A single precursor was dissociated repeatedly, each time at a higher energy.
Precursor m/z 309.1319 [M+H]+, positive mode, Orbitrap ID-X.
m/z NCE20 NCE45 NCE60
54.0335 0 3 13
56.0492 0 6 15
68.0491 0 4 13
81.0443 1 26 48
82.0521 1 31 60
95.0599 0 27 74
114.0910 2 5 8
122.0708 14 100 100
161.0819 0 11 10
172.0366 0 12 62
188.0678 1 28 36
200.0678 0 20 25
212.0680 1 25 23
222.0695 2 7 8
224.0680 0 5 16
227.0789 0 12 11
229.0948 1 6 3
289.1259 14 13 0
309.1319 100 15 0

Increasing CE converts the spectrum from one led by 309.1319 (C15H16F3N4+) to one led by 122.0708 (C6H8N3+).
Exercise: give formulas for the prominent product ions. 289.1259 C15H15F2N4+, 227.0789 C11H10F3N2+, 212.0680 C11H9F3N+, 200.0678 C10H9F3N+, 188.0678 C9H9F3N+, 172.0366 C8H5F3N+, 161.0819 C8H9N4+, 122.0708 C6H8N3+. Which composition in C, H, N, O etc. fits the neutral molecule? C15H15F3N4. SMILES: FC(F)(F)c1cccc(N2CCN(c3cnccn3)CC2)c1.
